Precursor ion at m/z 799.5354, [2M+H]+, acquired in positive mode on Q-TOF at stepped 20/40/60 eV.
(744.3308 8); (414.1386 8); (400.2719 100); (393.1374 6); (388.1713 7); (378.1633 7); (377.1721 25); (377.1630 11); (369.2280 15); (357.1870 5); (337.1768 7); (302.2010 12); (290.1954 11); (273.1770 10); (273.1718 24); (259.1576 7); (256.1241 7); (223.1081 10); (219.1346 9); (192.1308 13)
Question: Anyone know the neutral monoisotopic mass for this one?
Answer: 399.2634
Question: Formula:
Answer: C22H33N5O2
Question: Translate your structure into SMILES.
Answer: Cc1nc2c(c(C)nn2C)c(C)c1CC(=O)N1CCN(C)C2(CCOCC2)CC1
